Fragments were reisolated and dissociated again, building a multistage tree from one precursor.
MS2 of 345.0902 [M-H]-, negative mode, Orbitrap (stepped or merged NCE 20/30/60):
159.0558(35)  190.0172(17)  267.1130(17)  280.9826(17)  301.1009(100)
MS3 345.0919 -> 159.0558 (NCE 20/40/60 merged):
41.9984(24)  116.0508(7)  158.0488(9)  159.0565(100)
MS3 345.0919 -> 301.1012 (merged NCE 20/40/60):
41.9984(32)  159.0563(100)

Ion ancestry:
C17H17N2O4S- -(CO2)-> C16H17N2O2S-
FORMULA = C17H18N2O4S
SMILES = O=C(O)Cc1cccc(C(=O)Nc2ncc(CC3CCCO3)s2)c1
